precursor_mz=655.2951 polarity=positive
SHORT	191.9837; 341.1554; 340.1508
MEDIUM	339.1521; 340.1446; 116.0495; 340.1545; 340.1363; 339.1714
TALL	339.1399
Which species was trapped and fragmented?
[2M+Na]+
What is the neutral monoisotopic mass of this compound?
316.1535
Chemical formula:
C16H20N4O3
Double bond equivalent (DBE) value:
9
Structure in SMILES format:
COCc1ccccc1C(=O)N1CC(OC)C(c2c[nH]nn2)C1
Proposed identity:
4-[(3S,4S)-4-methoxy-1-[2-(methoxymethyl)benzoyl]pyrrolidin-3-yl]-1H-1,2,3-triazole
Instrument:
Bruker timsTOF Pro 2
Energy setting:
60 eV
Collision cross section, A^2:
244.4
